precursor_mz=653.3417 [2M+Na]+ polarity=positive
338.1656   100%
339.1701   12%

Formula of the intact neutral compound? C15H23F2N3O2
Q: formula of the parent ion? C30H46F4N6NaO4+
Unsaturation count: 5
Instrument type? Bruker timsTOF Pro 2
CE: 40 eV
CCS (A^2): 258.9
